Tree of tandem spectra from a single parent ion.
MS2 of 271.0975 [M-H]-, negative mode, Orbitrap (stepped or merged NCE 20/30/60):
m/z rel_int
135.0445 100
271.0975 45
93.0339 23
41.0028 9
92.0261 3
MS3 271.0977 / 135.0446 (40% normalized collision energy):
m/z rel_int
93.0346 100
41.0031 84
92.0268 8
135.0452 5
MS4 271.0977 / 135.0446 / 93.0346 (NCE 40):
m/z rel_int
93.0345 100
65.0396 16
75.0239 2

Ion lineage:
C16H15O4-, minus C8H8O2 gives C8H7O2-, minus C2H2O gives C6H5O-
Formula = C16H16O4
Smiles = O=C(CCc1ccc(O)cc1OC)c1ccc(O)cc1
Name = Loureirin C
Main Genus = Dracaena
